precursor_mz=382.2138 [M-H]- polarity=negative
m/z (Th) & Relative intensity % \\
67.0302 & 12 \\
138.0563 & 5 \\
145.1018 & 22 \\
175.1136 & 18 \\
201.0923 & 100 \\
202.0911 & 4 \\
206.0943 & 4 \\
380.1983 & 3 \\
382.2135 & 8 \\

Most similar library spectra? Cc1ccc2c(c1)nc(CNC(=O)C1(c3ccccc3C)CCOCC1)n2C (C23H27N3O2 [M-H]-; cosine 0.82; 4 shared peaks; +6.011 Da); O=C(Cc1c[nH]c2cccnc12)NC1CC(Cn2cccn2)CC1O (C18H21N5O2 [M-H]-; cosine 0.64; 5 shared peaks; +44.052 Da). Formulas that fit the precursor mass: C22H29N3O3 (+0.5 ppm), C15H29N9OS (-1.3 ppm), C22H32ClF2N (+5.1 ppm), C17H35FNO5P (-6.8 ppm), C19H33N3O3S (-8.3 ppm); 47 CHNOPSFCl formulas within 10 ppm. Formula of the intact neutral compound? C22H29N3O3. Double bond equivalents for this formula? 10. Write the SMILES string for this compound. Cc1ccccc1C1(C(=O)NC2CC(Cn3ccnc3)CC2O)CCOCC1. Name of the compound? rac-N-[(1R,2R)-2-hydroxy-4-[(1H-imidazol-1-yl)methyl]cyclopentyl]-4-(2-methylphenyl)oxane-4-carboxamide. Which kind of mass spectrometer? Bruker timsTOF Pro 2. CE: 40 eV. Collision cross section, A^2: 203.2.
